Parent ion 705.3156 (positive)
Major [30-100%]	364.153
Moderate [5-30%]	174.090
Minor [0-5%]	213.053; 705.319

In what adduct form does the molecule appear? [2M+Na]+. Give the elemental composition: C20H23NO4. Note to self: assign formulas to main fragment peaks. 364.153 C20H23NNaO4+; 213.053 C11H10NaO3+; 174.090 C9H13NNaO+. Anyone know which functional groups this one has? carboxylic acid, amide, methoxy, benzene ring. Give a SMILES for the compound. COc1ccccc1C(C)NC(=O)CC(C)(C(=O)O)c1ccccc1. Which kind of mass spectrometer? Bruker timsTOF Pro 2. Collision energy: stepped 20/40/60 eV. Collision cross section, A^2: 261.6.
